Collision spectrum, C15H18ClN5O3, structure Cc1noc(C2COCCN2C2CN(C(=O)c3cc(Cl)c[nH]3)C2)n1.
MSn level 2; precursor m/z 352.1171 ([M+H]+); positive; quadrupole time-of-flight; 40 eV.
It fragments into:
mz 82.0293 abund 12
mz 86.0607 abund 3
mz 99.0560 abund 8
mz 100.0766 abund 4
mz 114.0108 abund 3
mz 124.0754 abund 3
mz 127.0061 abund 2
mz 127.9900 abund 100
mz 137.0713 abund 3
mz 157.0163 abund 6
mz 167.0823 abund 5
mz 184.1093 abund 3
mz 226.0382 abund 42
Collision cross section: 183.3
